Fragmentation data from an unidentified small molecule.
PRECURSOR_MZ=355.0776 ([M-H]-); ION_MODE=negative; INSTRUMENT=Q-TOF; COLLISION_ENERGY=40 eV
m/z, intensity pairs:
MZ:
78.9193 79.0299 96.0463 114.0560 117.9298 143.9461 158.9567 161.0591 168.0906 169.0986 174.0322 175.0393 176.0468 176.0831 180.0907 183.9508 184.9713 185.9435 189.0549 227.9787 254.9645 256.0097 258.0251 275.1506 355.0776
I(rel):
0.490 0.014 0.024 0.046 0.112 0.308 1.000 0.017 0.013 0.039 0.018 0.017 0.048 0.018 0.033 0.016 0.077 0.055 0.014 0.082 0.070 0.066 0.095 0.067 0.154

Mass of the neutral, [M-H]- basis: 355.0776 + 1.0073 = 356.0849 Da
Allowing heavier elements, C14H21BrN4O2 fits at +0.2 ppm (RDBE 6).
Which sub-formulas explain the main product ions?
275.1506 C14H19N4O2-, loss of hydrogen bromide (BrH)
258.0251 C9H13BrN3O-, loss of C5H7NO
254.9645 C8H6BrN3O2-, loss of C6H14N
227.9787 C7H7BrN3O-, loss of C7H13NO
158.9567 C4H4BrN2-, loss of C10H16N2O2
143.9461 C4H3BrN-, loss of C10H17N3O2
78.9193 Br-, loss of C14H20N4O2; bromide
Observed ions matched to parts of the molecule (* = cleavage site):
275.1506 *c1c(C)n[nH]c1C(=O)N1CCN(CC(C)C)C(=O)C1C
258.0251 *CCN(C(=O)c1[nH]nc(C)c1Br)C(*)C
254.9645 *C(=O)C(C)N(*)C(=O)c1[nH]nc(C)c1Br
158.9567 *c1[nH]nc(C)c1Br
Match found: C14H21BrN4O2 / Cc1n[nH]c(C(=O)N2CCN(CC(C)C)C(=O)C2C)c1Br
